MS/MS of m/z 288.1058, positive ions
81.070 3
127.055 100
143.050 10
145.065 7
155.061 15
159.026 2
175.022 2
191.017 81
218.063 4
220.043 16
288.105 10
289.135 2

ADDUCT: [M+H-H2O]+
NEUTRAL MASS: 305.1086
FORMULA: C16H19NO3S
PRECURSOR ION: C16H18NO2S+
FRAGMENTS: 220.043 C11H10NO2S+, 218.063 C12H12NOS+, 191.017 C10H7O2S+, 127.055 C10H7+, 81.070 C6H9+
SMILES: O=S(=O)(NCC1CCCC1O)c1cccc2ccccc12
INSTRUMENT: Bruker timsTOF Pro 2
COLLISION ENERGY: 20 eV
CCS: 166.0
